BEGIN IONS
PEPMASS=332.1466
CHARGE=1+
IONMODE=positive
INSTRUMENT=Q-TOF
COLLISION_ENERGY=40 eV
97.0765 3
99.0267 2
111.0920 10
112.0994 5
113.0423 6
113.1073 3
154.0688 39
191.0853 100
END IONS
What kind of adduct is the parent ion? [M+H]+
Exact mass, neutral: 331.1388
Calculated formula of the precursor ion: C14H26N3O2S2+
What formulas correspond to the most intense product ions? 191.0853 C7H15N2O2S+; 154.0688 C8H12NS+; 113.1073 C6H13N2+; 112.0994 C6H12N2+; 111.0920 C6H11N2+
Give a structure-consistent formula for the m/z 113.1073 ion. C6H13N2+
Assign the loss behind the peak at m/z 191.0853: C7H11NS
What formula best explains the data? C14H25N3O2S2
Anyone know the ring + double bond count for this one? 4
Which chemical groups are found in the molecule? tertiary amine, sulfonamide, piperazine, thiazole
Compound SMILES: CC1CN(Cc2nc(C(C)(C)C)cs2)CCN1S(C)(=O)=O
